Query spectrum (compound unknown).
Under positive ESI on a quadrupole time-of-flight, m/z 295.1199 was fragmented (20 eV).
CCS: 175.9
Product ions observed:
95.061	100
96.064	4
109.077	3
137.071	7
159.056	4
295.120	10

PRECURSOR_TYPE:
[M+H]+
Assigned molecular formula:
C16H14N4O2
Substructure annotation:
benzene ring, furan, pyrazole
What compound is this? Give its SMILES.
c1cccc2cc(-c3noc(CCc4cnn(C)c4)n3)oc12
